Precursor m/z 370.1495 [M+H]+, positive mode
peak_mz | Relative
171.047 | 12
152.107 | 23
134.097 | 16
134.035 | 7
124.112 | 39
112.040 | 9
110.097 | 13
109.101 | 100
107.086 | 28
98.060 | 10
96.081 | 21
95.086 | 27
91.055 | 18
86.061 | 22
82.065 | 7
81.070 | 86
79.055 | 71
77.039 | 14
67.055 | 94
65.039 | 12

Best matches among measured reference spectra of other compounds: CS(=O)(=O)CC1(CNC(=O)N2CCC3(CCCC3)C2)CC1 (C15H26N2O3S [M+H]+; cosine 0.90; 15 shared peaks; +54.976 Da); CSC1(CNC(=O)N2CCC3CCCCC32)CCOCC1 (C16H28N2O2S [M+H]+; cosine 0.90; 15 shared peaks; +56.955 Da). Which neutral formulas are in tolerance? C16H18F3N5O2 (+2.6 ppm), C21H21ClFN3 (+3.8 ppm), C14H23N7OS2 (+4.5 ppm), C9H23F4N7S2 (+8.1 ppm), C17H24ClN3O4 (-9.0 ppm); 79 CHNOPSFCl formulas within 10 ppm. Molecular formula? C16H18F3N5O2. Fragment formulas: 124.112 C8H14N+; 109.101 C8H13+; 81.070 C6H9+; 79.055 C6H7+; 67.055 C5H7+. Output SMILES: Cn1cc(-c2noc(C3(C4CCCC4)CCNC3=O)n2)c(C(F)(F)F)n1. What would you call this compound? 3-cyclopentyl-3-{3-[1-methyl-3-(trifluoromethyl)-1H-pyrazol-4-yl]-1,2,4-oxadiazol-5-yl}pyrrolidin-2-one. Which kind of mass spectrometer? Bruker timsTOF Pro 2. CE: 60 eV. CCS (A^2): 178.3.
